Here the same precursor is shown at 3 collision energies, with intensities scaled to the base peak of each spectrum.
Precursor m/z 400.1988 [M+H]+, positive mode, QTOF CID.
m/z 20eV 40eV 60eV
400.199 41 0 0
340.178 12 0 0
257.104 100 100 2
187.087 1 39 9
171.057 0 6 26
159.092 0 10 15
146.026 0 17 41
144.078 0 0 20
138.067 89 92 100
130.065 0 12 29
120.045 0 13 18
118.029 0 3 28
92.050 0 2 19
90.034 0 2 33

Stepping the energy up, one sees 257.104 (C13H13N4O2+) lose its lead to 138.067 (C6H8N3O+).
Fragments: 340.178 C18H22N5O2+, 257.104 C13H13N4O2+, 187.087 C11H11N2O+, 171.057 C10H7N2O+, 159.092 C10H11N2+, 146.026 C8H4NO2+, 138.067 C6H8N3O+, 130.065 C9H8N+
Formula: C20H25N5O4
Smiles: COC(=O)C1CCCCN1C(=O)c1cccc(NC(=O)CCc2cn(C)nn2)c1
